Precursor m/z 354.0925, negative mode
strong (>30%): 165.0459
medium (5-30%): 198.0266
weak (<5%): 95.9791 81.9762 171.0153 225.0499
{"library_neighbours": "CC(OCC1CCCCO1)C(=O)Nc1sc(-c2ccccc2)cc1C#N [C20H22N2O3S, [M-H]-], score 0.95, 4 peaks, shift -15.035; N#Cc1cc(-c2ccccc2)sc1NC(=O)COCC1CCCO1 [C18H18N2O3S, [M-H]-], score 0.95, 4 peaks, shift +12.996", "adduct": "[M-H]-", "formula": "C18H17N3O3S", "rdbe": "12", "groups": "amide, nitrile, benzene ring, thiophene", "smiles": "C(OC1CN(C(C)=O)C1)C(=O)Nc1sc(-c2ccccc2)cc1C#N", "instrument": "Bruker timsTOF Pro 2", "collision_energy": "60 eV", "ccs": "187.6"}
